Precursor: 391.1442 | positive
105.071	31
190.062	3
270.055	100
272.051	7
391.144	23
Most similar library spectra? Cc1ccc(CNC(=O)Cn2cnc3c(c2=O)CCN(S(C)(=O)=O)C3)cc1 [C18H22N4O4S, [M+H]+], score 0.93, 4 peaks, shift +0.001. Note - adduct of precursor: [M+H]+. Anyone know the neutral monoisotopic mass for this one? 390.1362. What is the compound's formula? C18H22N4O4S. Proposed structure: Cc1ccccc1CNC(=O)Cn1cnc2c(c1=O)CCN(S(C)(=O)=O)C2. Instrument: Bruker timsTOF Pro 2. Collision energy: 20 eV. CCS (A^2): 199.2.
